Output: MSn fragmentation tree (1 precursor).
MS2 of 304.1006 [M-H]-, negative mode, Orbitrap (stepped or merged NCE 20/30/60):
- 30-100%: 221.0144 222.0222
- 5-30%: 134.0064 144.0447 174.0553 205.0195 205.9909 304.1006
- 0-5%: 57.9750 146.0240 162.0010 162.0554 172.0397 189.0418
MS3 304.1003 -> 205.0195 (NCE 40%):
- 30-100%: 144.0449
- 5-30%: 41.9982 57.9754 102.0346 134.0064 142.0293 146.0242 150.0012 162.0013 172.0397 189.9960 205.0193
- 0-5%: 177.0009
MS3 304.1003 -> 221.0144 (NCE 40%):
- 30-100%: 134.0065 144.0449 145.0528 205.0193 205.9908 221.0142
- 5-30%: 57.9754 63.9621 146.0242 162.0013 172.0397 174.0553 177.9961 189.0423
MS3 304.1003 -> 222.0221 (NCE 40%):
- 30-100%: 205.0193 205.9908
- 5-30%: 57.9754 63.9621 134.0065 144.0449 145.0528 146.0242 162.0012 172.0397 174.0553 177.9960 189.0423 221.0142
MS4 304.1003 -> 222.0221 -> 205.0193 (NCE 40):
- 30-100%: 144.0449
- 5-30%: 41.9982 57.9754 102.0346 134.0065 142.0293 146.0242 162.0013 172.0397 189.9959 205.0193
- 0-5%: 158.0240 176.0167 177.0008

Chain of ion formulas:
C16H18NO3S- -(C6H11O)-> C10H7NO2S-
C16H18NO3S- -(C6H11)-> C10H7NO3S-
C16H18NO3S- -(C6H10)-> C10H8NO3S- -(HO)-> C10H7NO2S-
FORMULA: C16H19NO3S
SMILES: Cn1c(=O)c([S+]([O-])C2CCCCC2)c(O)c2ccccc21
